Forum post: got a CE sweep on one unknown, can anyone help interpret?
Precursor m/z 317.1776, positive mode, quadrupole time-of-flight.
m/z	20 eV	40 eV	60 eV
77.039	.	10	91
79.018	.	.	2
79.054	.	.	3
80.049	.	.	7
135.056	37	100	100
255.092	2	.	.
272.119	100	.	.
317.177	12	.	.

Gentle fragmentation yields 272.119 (C15H15FN3O+) as the main ion, while stronger fragmentation makes 135.056 (C7H7N2O+) the main ion.
adduct	[M+H]+
fragments	272.119 C15H15FN3O+; 135.056 C7H7N2O+; 77.039 C6H5+
formula	C17H21FN4O
smiles	CN(C)C(CNC(=O)c1cc(C2CC2)[nH]n1)c1cccc(F)c1
